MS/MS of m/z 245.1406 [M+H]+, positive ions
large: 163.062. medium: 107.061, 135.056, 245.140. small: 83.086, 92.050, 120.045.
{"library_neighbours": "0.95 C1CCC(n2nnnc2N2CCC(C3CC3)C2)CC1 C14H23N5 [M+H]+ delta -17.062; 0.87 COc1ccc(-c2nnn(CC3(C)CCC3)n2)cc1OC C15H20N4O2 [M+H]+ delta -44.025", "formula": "C13H16N4O", "fragments": "163.062 C7H7N4O+, 83.086 C6H11+", "smiles": "O=c1n(CC2CCCC2)nnn1-c1ccccc1", "instrument": "Bruker timsTOF Pro 2", "collision_energy": "20 eV", "ccs": "156.9"}
